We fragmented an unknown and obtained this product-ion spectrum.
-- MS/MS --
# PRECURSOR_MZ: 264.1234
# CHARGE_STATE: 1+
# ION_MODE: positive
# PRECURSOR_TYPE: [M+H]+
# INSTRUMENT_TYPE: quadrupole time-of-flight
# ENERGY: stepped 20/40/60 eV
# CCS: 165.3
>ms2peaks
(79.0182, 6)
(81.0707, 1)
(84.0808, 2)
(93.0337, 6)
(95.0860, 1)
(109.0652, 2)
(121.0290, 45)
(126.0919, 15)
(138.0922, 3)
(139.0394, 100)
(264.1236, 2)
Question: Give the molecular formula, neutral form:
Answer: C14H17NO4
Question: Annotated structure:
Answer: Cc1oc(CNC(=O)CC2C=CCC2)cc1C(=O)O
